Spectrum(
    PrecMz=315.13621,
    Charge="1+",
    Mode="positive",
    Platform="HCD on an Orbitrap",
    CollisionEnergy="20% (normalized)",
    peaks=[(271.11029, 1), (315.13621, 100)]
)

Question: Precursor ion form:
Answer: [M+H]+
Question: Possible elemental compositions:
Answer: C8H23N6O3PS (-0.2 ppm), C15H15FN6O (-0.6 ppm), C12H24FO6P (-1.7 ppm); 25 CHNOPSFCl formulas within 5 ppm
Question: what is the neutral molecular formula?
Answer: C15H15FN6O
Question: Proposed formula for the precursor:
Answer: C15H16FN6O+
Question: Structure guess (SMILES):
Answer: n1c(Nc2ccc(F)cc2)nc2nc[nH]c2c1N1CCOCC1
